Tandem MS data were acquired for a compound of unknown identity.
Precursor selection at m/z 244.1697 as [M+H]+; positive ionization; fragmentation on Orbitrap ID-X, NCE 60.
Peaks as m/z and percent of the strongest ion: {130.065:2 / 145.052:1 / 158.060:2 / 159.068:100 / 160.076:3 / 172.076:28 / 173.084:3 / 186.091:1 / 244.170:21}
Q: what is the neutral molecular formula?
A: C16H21NO
Q: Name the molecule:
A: 2-heptylquinolin-4(1H)-one
Q: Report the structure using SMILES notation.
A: CCCCCCCc1cc(=O)c2ccccc2[nH]1
Q: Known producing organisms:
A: Ruta graveolens, Pseudomonas aeruginosa
